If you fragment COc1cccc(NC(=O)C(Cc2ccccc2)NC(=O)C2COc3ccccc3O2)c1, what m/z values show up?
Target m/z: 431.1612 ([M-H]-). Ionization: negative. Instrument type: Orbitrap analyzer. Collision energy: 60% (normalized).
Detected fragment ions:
252.101:11[C16H14NO2-] 236.070:11[C15H10NO2-] 177.066:7[C9H9N2O2-] 135.044:16[C8H7O2-] 134.024:17[C7H4NO2-] 122.060:64[C7H8NO-] 118.029:17[C7H4NO-] 109.029:100[C6H5O2-] 108.045:39[C6H6NO-] 108.021:14[C6H4O2-] 107.037:23[C6H5NO-] 41.998:19[CNO-]
